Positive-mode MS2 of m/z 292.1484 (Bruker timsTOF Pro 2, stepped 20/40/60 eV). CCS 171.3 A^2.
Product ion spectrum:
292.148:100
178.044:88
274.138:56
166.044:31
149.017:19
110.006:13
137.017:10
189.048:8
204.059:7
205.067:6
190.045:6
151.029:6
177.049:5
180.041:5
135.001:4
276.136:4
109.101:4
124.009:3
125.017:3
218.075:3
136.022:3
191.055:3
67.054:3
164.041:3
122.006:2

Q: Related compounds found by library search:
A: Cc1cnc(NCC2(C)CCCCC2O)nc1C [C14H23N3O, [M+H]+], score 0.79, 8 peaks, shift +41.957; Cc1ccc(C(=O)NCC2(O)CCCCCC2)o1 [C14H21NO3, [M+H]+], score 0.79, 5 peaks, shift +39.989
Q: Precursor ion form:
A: [M+H]+
Q: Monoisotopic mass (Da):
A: 291.1405
Q: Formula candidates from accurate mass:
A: C15H21N3OS (+2.0 ppm), C17H22ClNO (+7.3 ppm), C8H18FN9S (+7.3 ppm); 22 CHNOPSFCl formulas within 10 ppm
Q: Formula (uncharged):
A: C15H21N3OS
Q: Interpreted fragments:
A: 274.138 C15H20N3S+, 204.059 C10H10N3S+, 190.045 C9H8N3S+, 189.048 C10H9N2S+, 178.044 C8H8N3S+, 166.044 C7H8N3S+, 149.017 C7H5N2S+, 137.017 C6H5N2S+
Q: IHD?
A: 7
Q: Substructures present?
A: alcohol; thiophene; pyrimidine
Q: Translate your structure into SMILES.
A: Cc1nc(NCC2(O)CCCC2(C)C)c2ccsc2n1
